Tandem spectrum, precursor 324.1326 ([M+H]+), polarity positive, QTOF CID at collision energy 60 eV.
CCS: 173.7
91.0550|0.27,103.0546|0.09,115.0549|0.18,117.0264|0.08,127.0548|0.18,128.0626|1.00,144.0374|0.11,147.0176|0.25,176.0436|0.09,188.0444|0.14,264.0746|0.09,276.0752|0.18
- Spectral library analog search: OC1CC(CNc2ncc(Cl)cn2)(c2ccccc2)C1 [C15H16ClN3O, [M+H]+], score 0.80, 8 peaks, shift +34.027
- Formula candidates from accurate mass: C18H20ClF2N (+0.3 ppm), C16H16F3N3O (+2.4 ppm), C19H15F2N3 (+5.9 ppm), C12H23FN3O2PS (+6.4 ppm), C13H17N5O5 (+7.3 ppm); 42 CHNOPSFCl formulas within 10 ppm
- Which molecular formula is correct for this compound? C16H16F3N3O
- Main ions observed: 276.0752 C14H9F3N3+, 264.0746 C13H9F3N3+, 188.0444 C7H5F3N3+, 176.0436 C6H5F3N3+, 147.0176 C5H2F3N2+
- Sum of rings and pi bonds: 9
- Key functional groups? benzene ring, morpholine, pyrimidine, trifluoromethyl
- Structural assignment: CC1CN(c2nccc(C(F)(F)F)n2)CC(c2ccccc2)O1
